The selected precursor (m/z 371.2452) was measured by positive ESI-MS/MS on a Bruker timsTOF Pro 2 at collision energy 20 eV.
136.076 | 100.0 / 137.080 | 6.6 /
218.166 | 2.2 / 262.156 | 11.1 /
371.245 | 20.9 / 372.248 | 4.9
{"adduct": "[M+H]+", "neutral_mass": "370.2369", "formula": "C21H30N4O2", "smiles": "Cc1cc(C(=O)NC2CCCN(C(=O)c3cc(C)n(C)c3C)C2)c(C)n1C", "name": "1,2,5-trimethyl-N-[(3R)-1-(1,2,5-trimethyl-1H-pyrrole-3-carbonyl)piperidin-3-yl]-1H-pyrrole-3-carboxamide"}
